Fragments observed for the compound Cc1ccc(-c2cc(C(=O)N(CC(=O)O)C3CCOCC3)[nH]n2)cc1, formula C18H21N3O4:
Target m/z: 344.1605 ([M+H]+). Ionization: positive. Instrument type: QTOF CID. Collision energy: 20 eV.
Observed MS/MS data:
strong (>30%): 185.071 260.103
medium (5-30%): 272.103 214.098 203.082 344.161 242.092 114.092
weak (<5%): 85.065
